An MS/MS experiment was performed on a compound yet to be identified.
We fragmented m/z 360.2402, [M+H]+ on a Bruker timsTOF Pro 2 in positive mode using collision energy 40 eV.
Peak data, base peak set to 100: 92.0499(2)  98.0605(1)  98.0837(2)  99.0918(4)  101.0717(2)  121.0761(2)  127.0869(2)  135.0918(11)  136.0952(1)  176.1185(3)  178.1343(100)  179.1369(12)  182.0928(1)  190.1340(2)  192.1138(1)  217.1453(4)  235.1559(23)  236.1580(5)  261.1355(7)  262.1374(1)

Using [M+H]+, the arithmetic 360.2402 - 1.0073 gives 359.2329 Da for M.
Entry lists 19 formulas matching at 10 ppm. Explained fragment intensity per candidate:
C19H29N5O2 +2.2 ppm, 99%
C17H34N3O3P -2.4 ppm, 96%
C14H27F2N9 -7.9 ppm, 96%
m/z 101.0717 is explained by C19H29N5O2 as C4H9N2O+; no subformula of C14H27F2N9 matches it.
best_formula=C19H29N5O2 ppm_error=+2.2 rdbe=8
Annotated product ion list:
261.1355 C13H17N4O2+, loss of C6H13N
235.1559 C12H19N4O+, loss of C7H11NO
217.1453 C12H17N4+, loss of C7H13NO2
178.1343 C10H16N3+, loss of C9H14N2O2
135.0918 C8H11N2+, loss of C11H19N3O2
99.0918 C5H11N2+, loss of C14H19N3O2
Final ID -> O=C(NCC(=O)N1CCN(Cc2ccccn2)CC1)NC1CCCCC1 | C19H29N5O2
